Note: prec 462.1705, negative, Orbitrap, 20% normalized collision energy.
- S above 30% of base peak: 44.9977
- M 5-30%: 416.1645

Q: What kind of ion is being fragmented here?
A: [M+HCOO]-
Q: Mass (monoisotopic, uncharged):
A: 417.1722
Q: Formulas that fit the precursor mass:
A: C21H27N3O4S (+0.2 ppm), C19H29FNO6P (+1.5 ppm), C16H30F3N3O2S2 (-2.1 ppm), C15H33Cl2N5O2S (-2.2 ppm); 65 CHNOPSFCl formulas within 5 ppm
Q: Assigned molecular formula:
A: C21H27N3O4S
Q: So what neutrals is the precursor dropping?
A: CH2O2 (formic acid from the adduct) to 416.1645
Q: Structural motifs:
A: sulfonamide, urea, benzene ring, piperidine
Q: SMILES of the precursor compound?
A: CCS(=O)(=O)N1CCC(NC(=O)NCc2cccc(Oc3ccccc3)c2)CC1
